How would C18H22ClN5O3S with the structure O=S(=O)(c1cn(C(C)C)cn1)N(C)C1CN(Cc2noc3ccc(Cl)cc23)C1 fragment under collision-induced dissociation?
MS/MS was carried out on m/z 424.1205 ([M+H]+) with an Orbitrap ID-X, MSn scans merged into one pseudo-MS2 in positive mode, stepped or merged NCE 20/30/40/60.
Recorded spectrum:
mz: 42.034; 68.049; 70.065; 97.076; 149.002; 184.016; 191.048; 195.032; 204.080; 216.080; 221.048; 229.075; 230.096; 250.074; 271.122; 424.121
Relative intensity: 8; 12; 13; 15; 57; 7; 63; 9; 9; 15; 36; 45; 10; 9; 100; 41
